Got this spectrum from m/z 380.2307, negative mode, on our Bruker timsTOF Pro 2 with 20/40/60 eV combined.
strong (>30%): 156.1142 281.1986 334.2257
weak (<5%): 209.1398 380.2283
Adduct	[M+HCOO]-
Candidate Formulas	C17H29N5O2 (+1.1 ppm), C15H34N3O3P (-3.8 ppm), C17H34FNO2S (+9.2 ppm); 11 CHNOPSFCl formulas within 10 ppm
Formula	C17H29N5O2
Groups	amide; tertiary amine; nitrile; urea; piperidine
Smiles	N#CCCNC(=O)CN1CCC(NC(=O)NC2CCCCC2)CC1
